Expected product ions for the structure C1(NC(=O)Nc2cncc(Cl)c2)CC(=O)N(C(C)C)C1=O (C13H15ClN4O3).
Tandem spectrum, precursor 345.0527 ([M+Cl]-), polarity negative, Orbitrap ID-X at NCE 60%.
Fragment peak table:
|mz|Height|Ion|
|---:|---:|---:|
|41.9981|72|CNO-|
|127.0063|100|C5H4ClN2-|
|181.0166|5|C8H6ClN2O-|
